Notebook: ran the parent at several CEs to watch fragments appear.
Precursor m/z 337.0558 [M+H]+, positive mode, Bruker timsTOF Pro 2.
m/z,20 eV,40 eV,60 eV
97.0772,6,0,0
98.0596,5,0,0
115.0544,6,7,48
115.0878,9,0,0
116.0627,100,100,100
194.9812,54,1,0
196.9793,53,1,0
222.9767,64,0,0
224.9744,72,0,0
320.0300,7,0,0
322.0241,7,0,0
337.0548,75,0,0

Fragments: 222.9767 C10H8BrO+; 194.9812 C9H8Br+; 116.0627 C9H8+; 115.0544 C9H7+
Formula: C15H17BrN2O2
Smiles: NC(=O)C1CCN(C(=O)C2(c3cccc(Br)c3)CC2)C1
